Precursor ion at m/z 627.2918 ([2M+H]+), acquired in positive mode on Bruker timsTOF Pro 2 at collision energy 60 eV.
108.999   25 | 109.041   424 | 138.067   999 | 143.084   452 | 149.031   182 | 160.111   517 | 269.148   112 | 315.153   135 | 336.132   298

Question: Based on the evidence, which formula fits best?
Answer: C17H19N3O3
Question: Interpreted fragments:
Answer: 160.111 C11H14N+, 143.084 C11H11+, 138.067 C6H8N3O+, 109.041 C5H5N2O+
Question: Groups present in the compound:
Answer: carboxylic acid, amide, benzene ring, piperidine, pyrazole
Question: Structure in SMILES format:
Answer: Cc1cc(C(=O)N2CCC(C(=O)O)(c3ccccc3)CC2)n[nH]1
Question: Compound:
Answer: 1-(5-methyl-1H-pyrazole-3-carbonyl)-4-phenylpiperidine-4-carboxylic acid
